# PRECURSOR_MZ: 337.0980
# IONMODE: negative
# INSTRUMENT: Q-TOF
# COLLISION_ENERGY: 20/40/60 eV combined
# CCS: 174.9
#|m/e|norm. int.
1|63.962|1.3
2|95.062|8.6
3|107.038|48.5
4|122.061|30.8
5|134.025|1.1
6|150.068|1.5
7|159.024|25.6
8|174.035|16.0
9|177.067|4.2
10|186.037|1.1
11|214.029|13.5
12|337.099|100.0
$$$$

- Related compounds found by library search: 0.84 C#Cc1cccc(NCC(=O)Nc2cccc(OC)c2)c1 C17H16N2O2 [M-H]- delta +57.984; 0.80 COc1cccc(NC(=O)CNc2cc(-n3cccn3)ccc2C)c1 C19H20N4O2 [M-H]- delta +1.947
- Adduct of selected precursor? [M-H]-
- Predicted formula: C14H18N4O4S
- Identify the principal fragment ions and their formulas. 214.029 C7H8N3O3S-; 177.067 C9H9N2O2-; 159.024 C5H7N2O2S-; 122.061 C7H8NO-; 95.062 C5H7N2-
- Double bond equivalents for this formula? 8
- Elucidated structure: COc1cccc(NC(=O)CNS(=O)(=O)c2cn(C)c(C)n2)c1
